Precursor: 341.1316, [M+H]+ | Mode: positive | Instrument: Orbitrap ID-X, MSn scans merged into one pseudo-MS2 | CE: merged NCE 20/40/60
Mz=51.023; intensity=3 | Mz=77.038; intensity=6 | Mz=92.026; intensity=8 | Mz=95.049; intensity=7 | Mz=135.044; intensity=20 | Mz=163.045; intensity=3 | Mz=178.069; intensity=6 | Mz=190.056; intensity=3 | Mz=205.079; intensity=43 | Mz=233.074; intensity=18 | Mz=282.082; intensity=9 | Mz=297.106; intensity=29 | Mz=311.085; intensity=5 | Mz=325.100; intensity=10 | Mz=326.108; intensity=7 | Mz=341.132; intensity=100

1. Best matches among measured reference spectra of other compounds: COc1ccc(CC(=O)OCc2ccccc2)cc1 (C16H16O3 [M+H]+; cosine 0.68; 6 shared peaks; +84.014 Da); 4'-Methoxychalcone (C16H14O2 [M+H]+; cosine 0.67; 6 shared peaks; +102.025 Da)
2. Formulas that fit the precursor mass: C11H21F5N2O2S (-0.2 ppm), C19H20N2O2S (-0.7 ppm), C11H24N4O4S2 (+1.3 ppm), C13H23Cl2FN4O (+3.0 ppm); 34 CHNOPSFCl formulas within 5 ppm
3. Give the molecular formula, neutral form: C19H20N2O2S
4. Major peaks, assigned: 325.100 C18H17N2O2S+, 297.106 C17H17N2OS+, 282.082 C16H14N2OS+, 233.074 C12H13N2OS+, 205.079 C11H13N2S+, 135.044 C8H7O2+, 95.049 C6H7O+, 92.026 C6H4O+
5. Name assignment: (3-amino-5-ethyl-4,6-dimethylthieno[2,3-b]pyridin-2-yl)(4-methoxyphenyl)methanone
6. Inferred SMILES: CCc1c(C)nc2sc(C(=O)c3ccc(OC)cc3)c(N)c2c1C
